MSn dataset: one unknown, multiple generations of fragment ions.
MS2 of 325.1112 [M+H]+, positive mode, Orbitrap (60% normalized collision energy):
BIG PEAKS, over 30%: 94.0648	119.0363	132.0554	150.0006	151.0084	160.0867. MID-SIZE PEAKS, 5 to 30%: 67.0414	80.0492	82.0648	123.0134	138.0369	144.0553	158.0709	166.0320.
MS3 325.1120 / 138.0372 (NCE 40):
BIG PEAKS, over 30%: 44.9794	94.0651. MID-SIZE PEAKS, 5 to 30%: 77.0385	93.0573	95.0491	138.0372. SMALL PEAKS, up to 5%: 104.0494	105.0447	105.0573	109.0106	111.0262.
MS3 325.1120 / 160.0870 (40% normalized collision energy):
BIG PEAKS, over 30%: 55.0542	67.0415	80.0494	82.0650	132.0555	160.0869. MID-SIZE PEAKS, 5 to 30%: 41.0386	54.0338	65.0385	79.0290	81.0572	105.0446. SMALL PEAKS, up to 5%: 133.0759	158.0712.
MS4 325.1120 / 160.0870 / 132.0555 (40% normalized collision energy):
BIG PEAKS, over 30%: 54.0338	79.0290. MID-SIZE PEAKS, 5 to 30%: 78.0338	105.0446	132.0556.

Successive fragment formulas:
C17H17N4OS+, minus C10H9N3O gives C7H8NS+
C17H17N4OS+, minus C8H7NOS gives C9H10N3+, minus C2H4 gives C7H6N3+
formula: C17H16N4OS
smiles: CSc1ccccc1NC(=O)c1ccc2nc(C3CC3)cn2n1
